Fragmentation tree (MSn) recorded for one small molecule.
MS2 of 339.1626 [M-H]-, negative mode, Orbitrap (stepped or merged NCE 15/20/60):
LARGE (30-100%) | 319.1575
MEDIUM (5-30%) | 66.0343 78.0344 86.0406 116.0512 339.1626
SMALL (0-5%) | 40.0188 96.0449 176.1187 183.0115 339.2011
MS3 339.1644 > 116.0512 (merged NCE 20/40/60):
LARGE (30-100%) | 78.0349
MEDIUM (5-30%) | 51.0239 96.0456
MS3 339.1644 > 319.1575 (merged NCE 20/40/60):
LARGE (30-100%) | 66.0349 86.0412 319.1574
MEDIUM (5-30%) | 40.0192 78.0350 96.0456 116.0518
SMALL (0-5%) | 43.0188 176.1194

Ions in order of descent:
C16H21F2N4O2- -(C11H14FN3O)-> C5H7FNO-
C16H21F2N4O2- -(FH)-> C16H20FN4O2-
Q: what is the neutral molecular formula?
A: C16H22F2N4O2
Q: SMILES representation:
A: O=C(Nc1ccc(N2CCCCC2)nc1)N1CCOCC(F)(F)C1
